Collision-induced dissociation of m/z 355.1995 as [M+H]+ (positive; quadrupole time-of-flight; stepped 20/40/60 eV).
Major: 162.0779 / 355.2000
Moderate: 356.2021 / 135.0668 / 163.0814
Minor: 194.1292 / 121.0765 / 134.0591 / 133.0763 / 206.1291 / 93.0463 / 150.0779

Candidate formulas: C17H22N8O (+1.6 ppm), C16H26F4N2O2 (-2.3 ppm), C15H27N6O2P (-3.1 ppm), C17H27FN4OS (+9.2 ppm); 42 CHNOPSFCl formulas within 10 ppm
Provide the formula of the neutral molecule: C17H22N8O
What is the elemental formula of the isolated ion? C17H23N8O+
Groups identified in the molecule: lactam, pyrazole
Identify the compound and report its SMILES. Cc1nnc2ccc(NCC3CCC(=O)N(C)C3c3cnn(C)c3)nn12
